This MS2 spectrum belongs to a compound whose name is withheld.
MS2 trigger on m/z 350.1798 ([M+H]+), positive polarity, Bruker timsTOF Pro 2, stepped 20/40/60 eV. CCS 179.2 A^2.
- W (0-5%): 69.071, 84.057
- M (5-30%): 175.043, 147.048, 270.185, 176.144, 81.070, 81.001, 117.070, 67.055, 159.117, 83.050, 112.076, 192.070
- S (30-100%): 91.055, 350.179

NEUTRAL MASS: 349.1712
PRECURSOR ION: C19H28NO3S+
FORMULA: C19H27NO3S
GROUPS: amide; benzene ring
NAME: N-[(1-benzylcyclobutyl)methyl]-2-[1-(methanesulfonylmethyl)cyclopropyl]acetamide
SMILES: CS(=O)(=O)CC1(CC(=O)NCC2(Cc3ccccc3)CCC2)CC1
